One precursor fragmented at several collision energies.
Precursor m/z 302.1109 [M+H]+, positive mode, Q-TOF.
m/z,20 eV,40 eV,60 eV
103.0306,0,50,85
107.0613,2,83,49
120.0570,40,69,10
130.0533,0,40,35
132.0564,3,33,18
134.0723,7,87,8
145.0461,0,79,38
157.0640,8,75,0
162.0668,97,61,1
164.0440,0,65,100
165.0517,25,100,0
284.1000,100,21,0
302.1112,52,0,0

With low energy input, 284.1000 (C16H12F2N3+) is the prominent product ion; with high energy input, 164.0440 (C10H6F2+) is.
- Annotate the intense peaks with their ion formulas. 284.1000 C16H12F2N3+, 165.0517 C10H7F2+, 164.0440 C10H6F2+, 162.0668 C8H8N3O+
- Which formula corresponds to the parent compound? C16H13F2N3O
- Output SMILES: N#Cc1cccnc1N1CC(O)CC1c1ccc(F)c(F)c1
